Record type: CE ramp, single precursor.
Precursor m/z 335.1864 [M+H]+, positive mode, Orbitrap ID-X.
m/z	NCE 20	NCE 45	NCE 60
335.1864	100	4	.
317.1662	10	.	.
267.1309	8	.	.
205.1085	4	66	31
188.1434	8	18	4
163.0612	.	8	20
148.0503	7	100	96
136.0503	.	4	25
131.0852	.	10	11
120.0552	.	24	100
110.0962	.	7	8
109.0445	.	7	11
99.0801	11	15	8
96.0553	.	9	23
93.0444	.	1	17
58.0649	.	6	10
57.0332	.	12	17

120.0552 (C6H6N3+) becomes the base peak at high energy, while 335.1864 (C20H23N4O+) holds that role at low energy.
{"fragments": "205.1085 C10H13N4O+, 188.1434 C13H18N+, 163.0612 C7H7N4O+, 148.0503 C7H6N3O+, 131.0852 C10H11+, 120.0552 C6H6N3+, 58.0649 C3H8N+", "formula": "C20H22N4O", "smiles": "CCCN(C(=O)c1ccc2nncn2c1)C1CCc2ccccc2C1"}
